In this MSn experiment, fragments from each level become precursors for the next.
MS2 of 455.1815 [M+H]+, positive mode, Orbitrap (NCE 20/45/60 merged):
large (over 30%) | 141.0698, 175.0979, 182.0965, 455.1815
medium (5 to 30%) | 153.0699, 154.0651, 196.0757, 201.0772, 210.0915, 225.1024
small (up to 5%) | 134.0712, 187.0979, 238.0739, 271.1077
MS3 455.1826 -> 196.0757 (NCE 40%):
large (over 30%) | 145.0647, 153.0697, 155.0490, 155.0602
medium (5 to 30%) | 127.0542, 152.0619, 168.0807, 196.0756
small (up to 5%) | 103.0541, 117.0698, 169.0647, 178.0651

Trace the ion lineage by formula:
C25H23N6O3+ -(C12H13N5O2)-> C13H10NO+
- What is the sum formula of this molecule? C25H22N6O3
- Which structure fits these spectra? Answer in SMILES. Cc1nc(-c2ccc(NC(=O)CN3C(=O)NC(C)(c4ccc5ccccc5c4)C3=O)cc2)n[nH]1
